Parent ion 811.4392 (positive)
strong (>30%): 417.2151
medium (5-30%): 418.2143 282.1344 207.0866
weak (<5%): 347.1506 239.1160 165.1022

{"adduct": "[2M+Na]+", "neutral_mass": "394.2256", "formula": "C24H30N2O3", "precursor_ion": "C48H60N4NaO6+", "fragments": "417.2151 C24H30N2NaO3+; 239.1160 C13H16N2NaO+", "groups": "amide, benzene ring, piperidine", "smiles": "c1ccc(C(Oc2cccc(C(C)C)c2)C(=O)NC2CCN(C(C)=O)CC2)cc1", "name": "N-(1-acetylpiperidin-4-yl)-2-phenyl-2-[3-(propan-2-yl)phenoxy]acetamide", "instrument": "Bruker timsTOF Pro 2", "collision_energy": "stepped 20/40/60 eV", "ccs": "286.4"}
